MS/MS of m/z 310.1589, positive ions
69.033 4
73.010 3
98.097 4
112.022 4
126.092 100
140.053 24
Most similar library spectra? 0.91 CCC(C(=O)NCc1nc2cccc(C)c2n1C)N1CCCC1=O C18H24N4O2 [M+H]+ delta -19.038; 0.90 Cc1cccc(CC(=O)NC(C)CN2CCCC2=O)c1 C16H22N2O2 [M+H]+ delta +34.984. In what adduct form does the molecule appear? [M+H]+. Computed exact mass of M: 309.1511. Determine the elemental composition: C15H23N3O2S. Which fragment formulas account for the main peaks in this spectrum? 140.053 C7H10NS+; 126.092 C7H12NO+; 112.022 C5H6NS+; 98.097 C6H12N+; 69.033 C4H5O+. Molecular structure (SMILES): CCC(NC(=O)C(CC)N1CCCC1=O)c1ncc(C)s1. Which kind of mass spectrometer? Bruker timsTOF Pro 2. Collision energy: 40 eV. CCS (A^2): 170.0.
